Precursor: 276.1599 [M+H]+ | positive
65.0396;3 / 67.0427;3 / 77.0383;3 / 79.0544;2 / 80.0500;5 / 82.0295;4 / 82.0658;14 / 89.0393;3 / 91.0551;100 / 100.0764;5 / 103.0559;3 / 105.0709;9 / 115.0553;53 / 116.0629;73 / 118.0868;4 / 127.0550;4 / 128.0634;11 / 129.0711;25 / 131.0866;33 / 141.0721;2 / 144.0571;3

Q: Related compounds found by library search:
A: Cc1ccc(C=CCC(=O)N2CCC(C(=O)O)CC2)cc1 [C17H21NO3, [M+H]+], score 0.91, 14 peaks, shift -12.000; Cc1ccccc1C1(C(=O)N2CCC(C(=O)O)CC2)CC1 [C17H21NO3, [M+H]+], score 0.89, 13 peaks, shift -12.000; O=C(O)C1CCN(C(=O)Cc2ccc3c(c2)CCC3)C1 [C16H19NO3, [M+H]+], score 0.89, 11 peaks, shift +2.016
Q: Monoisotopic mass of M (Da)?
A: 275.1521
Q: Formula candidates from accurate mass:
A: C16H21NO3 (+1.7 ppm), C13H22FNO4 (-2.4 ppm), C14H23F2NS (+2.5 ppm), C11H22ClN5O (+4.9 ppm); 9 CHNOPSFCl formulas within 10 ppm
Q: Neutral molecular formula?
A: C16H21NO3
Q: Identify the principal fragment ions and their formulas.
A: 131.0866 C10H11+, 129.0711 C10H9+, 116.0629 C9H8+, 115.0553 C9H7+, 91.0551 C7H7+
Q: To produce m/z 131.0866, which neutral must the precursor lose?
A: C6H11NO3
Q: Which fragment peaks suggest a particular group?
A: 91.0551 = benzyl/tropylium
Q: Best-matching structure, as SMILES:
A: Cc1ccc(C=CCC(=O)N2CC(O)CC2CO)cc1
Q: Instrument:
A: Bruker timsTOF Pro 2
Q: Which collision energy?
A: 60 eV
Q: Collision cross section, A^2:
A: 166.5
